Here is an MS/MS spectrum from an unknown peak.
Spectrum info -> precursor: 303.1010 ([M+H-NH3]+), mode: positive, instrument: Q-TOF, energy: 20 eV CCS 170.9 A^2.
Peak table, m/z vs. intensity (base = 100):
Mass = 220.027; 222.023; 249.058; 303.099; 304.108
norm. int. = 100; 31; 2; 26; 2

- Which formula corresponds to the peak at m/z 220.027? C10H7ClN3O+
- Fragment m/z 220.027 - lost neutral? C5H9N
- What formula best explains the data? C15H18ClN5O
- Unsaturation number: 9
- Can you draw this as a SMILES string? Cc1nn(-c2cccc(Cl)c2)nc1C(=O)N1CCCC(N)C1
